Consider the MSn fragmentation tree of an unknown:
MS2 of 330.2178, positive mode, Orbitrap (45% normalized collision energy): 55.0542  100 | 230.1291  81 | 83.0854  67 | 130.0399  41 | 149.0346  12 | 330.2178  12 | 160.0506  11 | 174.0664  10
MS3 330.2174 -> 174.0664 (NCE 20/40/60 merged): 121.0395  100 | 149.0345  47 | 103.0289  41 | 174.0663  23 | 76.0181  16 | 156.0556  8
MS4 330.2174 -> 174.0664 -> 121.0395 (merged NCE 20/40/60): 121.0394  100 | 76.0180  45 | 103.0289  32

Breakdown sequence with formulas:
C19H28N3O2+ -(C10H20O)-> C9H8N3O+ -(C3H3N)-> C6H5N2O+
1. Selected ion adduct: [M+H]+
2. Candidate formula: C19H27N3O2
3. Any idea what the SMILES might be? CC(C)CC1COC(c2cccc(C3=NC(CC(C)C)CO3)n2)=N1
4. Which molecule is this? 2,6-Bis((R)-4-isobutyl-4,5-dihydrooxazol-2-yl)pyridine
